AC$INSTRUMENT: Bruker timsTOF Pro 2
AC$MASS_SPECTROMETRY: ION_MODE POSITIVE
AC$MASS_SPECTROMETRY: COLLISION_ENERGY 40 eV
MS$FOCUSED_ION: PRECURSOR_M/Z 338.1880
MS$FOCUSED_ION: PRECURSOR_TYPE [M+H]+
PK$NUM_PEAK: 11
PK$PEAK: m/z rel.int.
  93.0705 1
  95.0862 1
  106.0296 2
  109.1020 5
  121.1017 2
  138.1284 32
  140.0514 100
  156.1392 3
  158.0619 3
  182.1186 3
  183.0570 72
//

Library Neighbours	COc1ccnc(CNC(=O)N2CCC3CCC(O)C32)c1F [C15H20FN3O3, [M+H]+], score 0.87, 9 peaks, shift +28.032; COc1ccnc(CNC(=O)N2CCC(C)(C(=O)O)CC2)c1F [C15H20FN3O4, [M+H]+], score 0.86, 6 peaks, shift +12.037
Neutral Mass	337.1802
Candidate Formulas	C17H24FN3O3 (+1.6 ppm), C12H24F5N3O2 (+5.5 ppm), C15H21F2N7 (-5.7 ppm); 30 CHNOPSFCl formulas within 10 ppm
Formula	C17H24FN3O3
Smiles	C1CN(C(=O)NCc2nccc(OC)c2F)CC2CCCCC12O
Name	N-[(3-fluoro-4-methoxypyridin-2-yl)methyl]-4a-hydroxy-decahydroisoquinoline-2-carboxamide
